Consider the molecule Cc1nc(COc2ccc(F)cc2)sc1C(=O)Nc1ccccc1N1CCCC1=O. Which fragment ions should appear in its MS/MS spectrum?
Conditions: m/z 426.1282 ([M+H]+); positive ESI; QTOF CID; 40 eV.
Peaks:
139.0092 (1.00)
176.0951 (0.39)
245.0747 (0.31)
250.0339 (0.29)
159.0923 (0.26)
222.0391 (0.20)
111.0146 (0.11)
258.0708 (0.08)
134.0481 (0.07)
229.0976 (0.07)
286.1017 (0.06)
189.0582 (0.05)
178.0668 (0.04)
147.0558 (0.03)
217.0443 (0.03)
153.0170 (0.03)
